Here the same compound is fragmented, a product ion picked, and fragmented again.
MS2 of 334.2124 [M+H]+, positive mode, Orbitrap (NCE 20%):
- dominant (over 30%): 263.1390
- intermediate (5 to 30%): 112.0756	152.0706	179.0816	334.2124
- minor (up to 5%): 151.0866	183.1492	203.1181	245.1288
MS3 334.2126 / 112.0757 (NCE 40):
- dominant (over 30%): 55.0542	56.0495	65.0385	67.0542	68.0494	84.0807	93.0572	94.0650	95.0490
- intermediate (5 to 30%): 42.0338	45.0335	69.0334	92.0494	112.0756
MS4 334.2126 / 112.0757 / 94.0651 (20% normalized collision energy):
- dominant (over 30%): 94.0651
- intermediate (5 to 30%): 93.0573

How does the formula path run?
C18H28N3O3+, minus C12H18N2O2 gives C6H10NO+, minus H2O gives C6H8N+
formula	C18H27N3O3
smiles	COC(=O)C(c1cccnc1)N1CCC(CO)(NCC2CC2)CC1
